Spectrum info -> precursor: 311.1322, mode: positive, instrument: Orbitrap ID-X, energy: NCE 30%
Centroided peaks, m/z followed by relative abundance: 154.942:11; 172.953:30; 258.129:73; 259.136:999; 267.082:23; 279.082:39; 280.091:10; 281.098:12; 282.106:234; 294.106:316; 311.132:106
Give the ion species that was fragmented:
[M+H]+
Formula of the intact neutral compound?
C19H19ClN2
Which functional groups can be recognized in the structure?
secondary amine; benzene ring; pyridine; aryl chloride
What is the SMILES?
Clc1ccc2c(c1)CCc1cccnc1C2=C1CCNCC1
So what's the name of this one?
Desloratadine
